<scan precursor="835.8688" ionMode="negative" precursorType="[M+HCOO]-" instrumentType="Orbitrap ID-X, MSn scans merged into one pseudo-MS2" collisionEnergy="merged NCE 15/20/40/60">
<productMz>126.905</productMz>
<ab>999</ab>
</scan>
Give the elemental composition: C18H24I3N3O8. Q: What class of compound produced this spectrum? Benzene and substituted derivatives / Benzoic acids and derivatives. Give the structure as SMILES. COCC(=O)Nc1c(I)c(C(=O)NCC(O)CO)c(I)c(C(=O)N(C)CC(O)CO)c1I. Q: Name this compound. iopromide.
